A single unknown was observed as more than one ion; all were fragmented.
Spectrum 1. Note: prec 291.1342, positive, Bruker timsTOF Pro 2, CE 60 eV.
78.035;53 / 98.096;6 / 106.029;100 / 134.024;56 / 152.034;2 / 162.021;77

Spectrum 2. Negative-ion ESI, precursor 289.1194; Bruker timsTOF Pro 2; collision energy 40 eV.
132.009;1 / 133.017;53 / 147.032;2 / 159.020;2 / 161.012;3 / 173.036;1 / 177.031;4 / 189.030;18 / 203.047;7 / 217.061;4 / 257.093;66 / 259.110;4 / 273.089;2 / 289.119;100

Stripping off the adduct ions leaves 290.1269 from 291.1342 as [M+H]+; 290.1267 from 289.1194 as [M-H]-.
Q: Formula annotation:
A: C15H18N2O4
Q: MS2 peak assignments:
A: from the [M-H]- precursor, 257.093 C14H13N2O3-; 203.047 C10H7N2O3-; 189.030 C9H5N2O3-; 177.031 C8H5N2O3-; 133.017 C7H3NO2-
Q: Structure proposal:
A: COC1CCCN(C(=O)c2ccc3oc(=O)[nH]c3c2)CC1
